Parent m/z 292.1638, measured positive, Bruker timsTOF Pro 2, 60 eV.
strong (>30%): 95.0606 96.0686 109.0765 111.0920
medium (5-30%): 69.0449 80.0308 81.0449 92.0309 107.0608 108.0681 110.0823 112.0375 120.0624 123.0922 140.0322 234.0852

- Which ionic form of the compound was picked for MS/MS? [M+H]+
- Monoisotopic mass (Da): 291.1558
- Propose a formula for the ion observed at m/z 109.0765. C6H9N2+
- Which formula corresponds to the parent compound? C13H20F3N3O
- In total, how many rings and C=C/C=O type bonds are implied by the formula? 4
- Deduced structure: CC(C)c1nccn1CC(=O)N(CC(F)(F)F)C(C)C
- Compound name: N-(propan-2-yl)-2-[2-(propan-2-yl)-1H-imidazol-1-yl]-N-(2,2,2-trifluoroethyl)acetamide
